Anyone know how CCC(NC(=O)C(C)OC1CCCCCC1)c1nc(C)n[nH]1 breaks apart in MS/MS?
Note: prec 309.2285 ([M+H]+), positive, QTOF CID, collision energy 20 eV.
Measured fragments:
intense (> 30 %): 213.135 [C9H17N4O2+] 124.087 [C6H10N3+]. moderate (5–30 %): 309.229 [C16H29N4O2+] 141.114 [C6H13N4+]. faint (≤ 5 %): 151.098 [C7H11N4+] 97.101 [C7H13+].
CCS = 182.6
